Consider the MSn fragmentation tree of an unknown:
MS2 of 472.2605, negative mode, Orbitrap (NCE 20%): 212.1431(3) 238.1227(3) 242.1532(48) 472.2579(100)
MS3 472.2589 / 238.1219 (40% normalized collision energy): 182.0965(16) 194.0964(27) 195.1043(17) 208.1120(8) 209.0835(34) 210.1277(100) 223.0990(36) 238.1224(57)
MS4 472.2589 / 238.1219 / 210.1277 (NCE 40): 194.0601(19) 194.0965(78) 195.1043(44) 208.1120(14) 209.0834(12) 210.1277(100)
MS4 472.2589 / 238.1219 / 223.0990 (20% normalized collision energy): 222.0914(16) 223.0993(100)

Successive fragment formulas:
C29H34N3O3-, minus C13H18N2O2 gives C16H16NO-, minus CO gives C15H16N-
C29H34N3O3-, minus C13H18N2O2 gives C16H16NO-, minus CH3 gives C15H13NO-
Adduct: [M-H]-
Formula: C29H35N3O3
Smiles: CCc1cccc2c3c([nH]c12)C(CC)(CC(=O)NCC1CC(=O)N(Cc2ccccc2)C1)OCC3
